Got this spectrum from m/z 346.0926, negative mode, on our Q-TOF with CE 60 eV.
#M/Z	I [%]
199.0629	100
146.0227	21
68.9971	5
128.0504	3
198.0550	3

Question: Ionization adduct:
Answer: [M-H]-
Question: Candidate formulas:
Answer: C16H12F3N5O (+1.4 ppm), C15H16F3NO5 (+5.2 ppm), C12H27Cl2N3S2 (-7.1 ppm); 83 CHNOPSFCl formulas within 10 ppm
Question: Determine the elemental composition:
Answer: C16H12F3N5O
Question: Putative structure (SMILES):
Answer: Cc1ccc(-c2nnc(NC(=O)c3ccc(C(F)(F)F)nc3)[nH]2)cc1
